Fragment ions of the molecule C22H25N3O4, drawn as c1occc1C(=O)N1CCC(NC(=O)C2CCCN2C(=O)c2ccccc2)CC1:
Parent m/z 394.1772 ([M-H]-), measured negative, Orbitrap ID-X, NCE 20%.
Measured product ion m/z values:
mz                  relative abundance  label
61.988              17
172.076             6                   C11H10NO-
174.092             3
200.072             3                   C12H10NO2-
394.177             100                 C22H24N3O4-
